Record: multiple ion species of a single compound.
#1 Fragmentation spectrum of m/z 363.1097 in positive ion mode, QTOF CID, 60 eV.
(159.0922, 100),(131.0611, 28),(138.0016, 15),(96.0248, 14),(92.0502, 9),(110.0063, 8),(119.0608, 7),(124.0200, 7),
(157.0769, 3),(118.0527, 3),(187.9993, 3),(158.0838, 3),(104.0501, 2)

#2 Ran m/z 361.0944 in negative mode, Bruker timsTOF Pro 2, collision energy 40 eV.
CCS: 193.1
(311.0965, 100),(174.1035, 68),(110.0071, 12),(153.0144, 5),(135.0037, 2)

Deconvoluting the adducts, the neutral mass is 362.1024 from 363.1097 as [M+H]+, 362.1017 from 361.0944 as [M-H]-.
What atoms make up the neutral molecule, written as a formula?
C17H16F2N4OS
Assigned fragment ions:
from the [M+H]+ precursor, 159.0922 C10H11N2+; 138.0016 C6H4NOS+; 119.0608 C7H7N2+; 118.0527 C7H6N2+; 110.0063 C5H4NS+
Predicted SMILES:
c1(C(=O)NCCCc2nc3ccccc3[nH]2)cccnc1SC(F)F
